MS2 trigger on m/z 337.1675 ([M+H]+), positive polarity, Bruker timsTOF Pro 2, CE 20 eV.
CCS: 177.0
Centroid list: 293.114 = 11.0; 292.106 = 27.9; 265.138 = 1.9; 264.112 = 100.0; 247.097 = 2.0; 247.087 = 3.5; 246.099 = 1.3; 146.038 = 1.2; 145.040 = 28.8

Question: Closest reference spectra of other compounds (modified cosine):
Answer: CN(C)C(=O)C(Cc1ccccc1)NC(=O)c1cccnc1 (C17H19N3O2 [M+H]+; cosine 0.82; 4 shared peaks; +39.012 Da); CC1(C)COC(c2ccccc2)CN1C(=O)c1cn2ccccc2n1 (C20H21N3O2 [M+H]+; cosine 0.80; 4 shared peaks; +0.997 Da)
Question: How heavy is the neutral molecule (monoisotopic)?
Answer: 336.1586
Question: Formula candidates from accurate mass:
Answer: C18H25ClN2O2 (-0.7 ppm), C19H20N4O2 (+4.8 ppm), C16H24N4O2S (-5.3 ppm); 41 CHNOPSFCl formulas within 10 ppm
Question: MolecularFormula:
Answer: C19H20N4O2
Question: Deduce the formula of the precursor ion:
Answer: C19H21N4O2+
Question: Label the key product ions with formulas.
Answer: 293.114 C17H15N3O2+, 292.106 C17H14N3O2+, 264.112 C16H14N3O+, 247.087 C16H11N2O+, 145.040 C8H5N2O+
Question: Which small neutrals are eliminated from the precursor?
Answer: C2H7N (dimethylamine or ethylamine) to 292.106
Question: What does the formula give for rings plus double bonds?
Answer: 12
Question: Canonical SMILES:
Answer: CN(C)C(=O)C(Cc1ccccc1)NC(=O)c1cccc2cn[nH]c12
